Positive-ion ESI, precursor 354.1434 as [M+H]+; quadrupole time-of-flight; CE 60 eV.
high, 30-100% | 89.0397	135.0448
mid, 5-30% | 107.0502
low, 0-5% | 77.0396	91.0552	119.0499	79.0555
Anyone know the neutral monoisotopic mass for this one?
353.1351
Chemical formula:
C17H18F3N3O2
Compute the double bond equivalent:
9
Structural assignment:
O=C(c1cccc(CO)c1)N1CCCC(c2ncc(C(F)(F)F)[nH]2)C1
